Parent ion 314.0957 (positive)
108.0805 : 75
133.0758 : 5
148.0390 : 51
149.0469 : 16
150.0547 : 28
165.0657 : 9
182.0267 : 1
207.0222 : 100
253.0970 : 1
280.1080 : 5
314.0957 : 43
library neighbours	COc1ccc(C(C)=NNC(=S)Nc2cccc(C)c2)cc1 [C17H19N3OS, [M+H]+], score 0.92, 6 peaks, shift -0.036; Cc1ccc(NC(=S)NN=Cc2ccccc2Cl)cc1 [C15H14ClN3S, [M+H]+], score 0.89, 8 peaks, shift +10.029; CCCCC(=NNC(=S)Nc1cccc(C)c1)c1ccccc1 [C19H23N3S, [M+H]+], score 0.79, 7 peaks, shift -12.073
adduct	[M+H]+
formula	C16H15N3O2S
name	1,3-benzodioxole-5-carbaldehyde N-(3-methylphenyl)thiosemicarbazone
smiles	c12ccc(C=NNC(=S)Nc3cccc(C)c3)cc1OCO2
instrument	Orbitrap ID-X
collision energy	NCE 20
